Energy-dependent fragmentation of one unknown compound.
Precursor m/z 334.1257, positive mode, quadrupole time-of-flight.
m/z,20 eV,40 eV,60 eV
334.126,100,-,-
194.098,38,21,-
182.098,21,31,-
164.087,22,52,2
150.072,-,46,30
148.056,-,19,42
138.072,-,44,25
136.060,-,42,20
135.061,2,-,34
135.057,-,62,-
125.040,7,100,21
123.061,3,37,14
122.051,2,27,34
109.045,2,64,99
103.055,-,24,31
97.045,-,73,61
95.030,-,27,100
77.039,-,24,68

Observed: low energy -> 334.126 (C18H18F2NO3+) base peak; high energy -> 95.030 (C6H4F+) base peak.
1. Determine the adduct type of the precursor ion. [M+H]+
2. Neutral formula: C18H17F2NO3
3. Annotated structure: O=C(COc1ccccc1F)N1CCOC(c2ccc(F)cc2)C1
